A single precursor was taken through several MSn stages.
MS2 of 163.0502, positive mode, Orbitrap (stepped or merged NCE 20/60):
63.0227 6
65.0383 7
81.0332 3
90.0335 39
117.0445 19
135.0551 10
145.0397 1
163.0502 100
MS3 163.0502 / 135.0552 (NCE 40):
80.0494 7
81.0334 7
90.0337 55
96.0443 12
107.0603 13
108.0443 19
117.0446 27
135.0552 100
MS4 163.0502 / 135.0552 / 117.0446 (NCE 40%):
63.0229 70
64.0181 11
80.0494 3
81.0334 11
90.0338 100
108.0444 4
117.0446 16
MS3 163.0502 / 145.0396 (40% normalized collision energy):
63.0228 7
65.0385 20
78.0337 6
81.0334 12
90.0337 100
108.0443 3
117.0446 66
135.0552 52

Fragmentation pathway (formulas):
C8H7N2O2+, minus CO gives C7H7N2O+, minus H2O gives C7H5N2+
C8H7N2O2+, minus H2O gives C8H5N2O+
Adduct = [M+H]+
Formula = C8H6N2O2
Smiles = O=C(O)c1cn2ccccc2n1
Name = Imidazo[1,2-a]pyridine-2-carboxylic acid
